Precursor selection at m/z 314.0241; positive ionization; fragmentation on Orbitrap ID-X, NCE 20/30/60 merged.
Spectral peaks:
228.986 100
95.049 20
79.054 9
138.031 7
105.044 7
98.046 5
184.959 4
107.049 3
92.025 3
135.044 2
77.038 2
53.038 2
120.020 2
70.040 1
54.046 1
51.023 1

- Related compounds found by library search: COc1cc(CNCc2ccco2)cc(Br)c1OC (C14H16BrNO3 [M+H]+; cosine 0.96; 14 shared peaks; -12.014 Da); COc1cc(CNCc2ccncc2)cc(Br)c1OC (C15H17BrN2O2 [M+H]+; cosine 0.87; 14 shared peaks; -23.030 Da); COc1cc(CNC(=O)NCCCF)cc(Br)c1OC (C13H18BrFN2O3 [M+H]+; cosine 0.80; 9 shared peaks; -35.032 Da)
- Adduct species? [M+H]+
- Best-fit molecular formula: C10H12BrN5O2
- Precursor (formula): C10H13BrN5O2+
- Assign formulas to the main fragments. 228.986 C9H10BrO2+; 184.959 C7H6BrO+; 107.049 C7H7O+; 98.046 C2H4N5+
- Which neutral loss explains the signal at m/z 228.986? CH3N5
- Which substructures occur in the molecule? methoxy, benzene ring, aryl bromide
- Connectivity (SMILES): COc1cc(CNc2nn[nH]n2)cc(Br)c1OC
